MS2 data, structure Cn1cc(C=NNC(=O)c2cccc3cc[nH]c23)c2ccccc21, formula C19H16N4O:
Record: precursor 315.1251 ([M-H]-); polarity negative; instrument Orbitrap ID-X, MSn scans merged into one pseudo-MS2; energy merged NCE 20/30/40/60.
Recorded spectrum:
| peak | mz | Rel. Int. | assignment |
| :-: | :-: | :-: | :-: |
| 1 | 159.0563 | 100 | C9H7N2O- |
| 2 | 315.1248 | 46 | C19H15N4O- |
| 3 | 141.0457 | 33 | C9H5N2- |
| 4 | 41.9983 | 29 | CNO- |
| 5 | 116.0505 | 15 | C8H6N- |
| 6 | 115.0424 | 11 | C8H5N- |
| 7 | 145.0770 | 10 | C9H9N2- |
| 8 | 114.0348 | 8 | C8H4N- |
